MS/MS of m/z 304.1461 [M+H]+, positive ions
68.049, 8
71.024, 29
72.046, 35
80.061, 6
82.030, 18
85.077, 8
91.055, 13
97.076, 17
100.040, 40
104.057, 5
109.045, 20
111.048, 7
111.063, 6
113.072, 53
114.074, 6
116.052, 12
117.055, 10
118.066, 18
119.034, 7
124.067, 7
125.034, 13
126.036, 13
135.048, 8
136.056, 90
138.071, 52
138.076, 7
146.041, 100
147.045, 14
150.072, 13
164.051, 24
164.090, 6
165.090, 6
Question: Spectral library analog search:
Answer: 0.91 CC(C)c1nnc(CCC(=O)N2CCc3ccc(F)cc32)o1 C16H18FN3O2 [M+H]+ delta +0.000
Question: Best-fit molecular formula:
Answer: C16H18FN3O2
Question: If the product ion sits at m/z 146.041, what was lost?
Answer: C7H14N2O2
Question: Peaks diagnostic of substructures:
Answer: 109.045 = fluorobenzyl
Question: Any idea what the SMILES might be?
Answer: CC(C)c1nnc(CCC(=O)N2CCc3cc(F)ccc32)o1
Question: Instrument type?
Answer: Bruker timsTOF Pro 2
Question: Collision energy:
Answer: 60 eV
Question: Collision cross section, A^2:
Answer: 174.5
